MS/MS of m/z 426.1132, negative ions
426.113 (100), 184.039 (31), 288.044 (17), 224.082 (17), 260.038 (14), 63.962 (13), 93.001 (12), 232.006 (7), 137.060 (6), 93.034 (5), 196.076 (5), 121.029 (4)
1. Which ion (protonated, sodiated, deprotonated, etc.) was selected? [M-H]-
2. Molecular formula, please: C21H21N3O5S
3. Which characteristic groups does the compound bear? amide; sulfone; methoxy; benzene ring
4. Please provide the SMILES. n1nc(-c2ccc(NC(=O)c3c(OC)cccc3OC)cc2)ccc1S(=O)(=O)CC
5. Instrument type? Orbitrap ID-X
6. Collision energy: stepped or merged NCE 20/45/60
